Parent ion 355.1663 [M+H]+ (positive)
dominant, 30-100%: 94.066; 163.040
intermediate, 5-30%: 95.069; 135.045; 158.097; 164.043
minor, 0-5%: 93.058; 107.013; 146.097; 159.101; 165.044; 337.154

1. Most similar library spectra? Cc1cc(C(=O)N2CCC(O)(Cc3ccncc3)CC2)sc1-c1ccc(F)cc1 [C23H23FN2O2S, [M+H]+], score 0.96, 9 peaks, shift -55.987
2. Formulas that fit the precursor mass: C18H27O5P (-1.7 ppm), C20H22N2O4 (+3.0 ppm), C18H19FN6O (-4.0 ppm), C15H28FO6P (-4.9 ppm), C16H24FN4O2P (-8.7 ppm); 65 CHNOPSFCl formulas within 10 ppm
3. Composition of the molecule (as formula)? C20H22N2O4
4. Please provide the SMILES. O=C(c1ccc2c(c1)OCCO2)N1CCC(O)(Cc2ccncc2)CC1
5. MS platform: Bruker timsTOF Pro 2
6. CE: 40 eV
7. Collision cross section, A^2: 194.5
